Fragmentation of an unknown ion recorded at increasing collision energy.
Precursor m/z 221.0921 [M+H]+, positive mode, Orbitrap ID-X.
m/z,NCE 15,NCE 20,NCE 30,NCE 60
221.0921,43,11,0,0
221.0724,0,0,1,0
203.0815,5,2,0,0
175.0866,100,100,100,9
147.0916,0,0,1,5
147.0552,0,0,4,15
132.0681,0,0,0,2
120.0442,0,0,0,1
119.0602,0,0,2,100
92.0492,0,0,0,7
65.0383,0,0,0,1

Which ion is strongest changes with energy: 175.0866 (C10H11N2O+) at the low end, 119.0602 (C7H7N2+) at the high end.
{"formula": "C11H12N2O3", "smiles": "CCn1c(=O)n(CC(=O)O)c2ccccc21"}
